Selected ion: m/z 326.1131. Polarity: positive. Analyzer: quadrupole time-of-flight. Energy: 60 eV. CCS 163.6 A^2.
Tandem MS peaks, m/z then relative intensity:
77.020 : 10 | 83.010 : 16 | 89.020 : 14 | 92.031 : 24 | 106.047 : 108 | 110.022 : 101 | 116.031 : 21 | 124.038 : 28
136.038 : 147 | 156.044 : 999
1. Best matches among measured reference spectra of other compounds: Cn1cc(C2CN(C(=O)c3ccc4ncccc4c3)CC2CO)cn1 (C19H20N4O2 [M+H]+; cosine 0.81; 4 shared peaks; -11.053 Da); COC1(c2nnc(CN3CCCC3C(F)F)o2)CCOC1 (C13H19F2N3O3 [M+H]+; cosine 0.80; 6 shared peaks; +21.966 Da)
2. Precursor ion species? [M+H]+
3. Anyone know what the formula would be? C12H15F4N3O3
4. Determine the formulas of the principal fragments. 136.038 C5H5F3N+, 110.022 C3H3F3N+, 106.047 C4H6F2N+
5. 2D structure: COC1(c2nnc(CN3CC(F)(F)C(F)(F)C3)o2)CCOC1
